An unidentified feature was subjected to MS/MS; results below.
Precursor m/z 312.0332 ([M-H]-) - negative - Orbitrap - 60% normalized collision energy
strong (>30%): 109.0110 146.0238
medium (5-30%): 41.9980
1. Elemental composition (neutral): C16H11NO4S
2. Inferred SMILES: O=C(O)c1ccccc1SCN1C(=O)c2ccccc2C1=O
3. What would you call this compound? 2-{[(1,3-dioxo-1,3-dihydro-2H-isoindol-2-yl)methyl]sulfanyl}benzoic acid
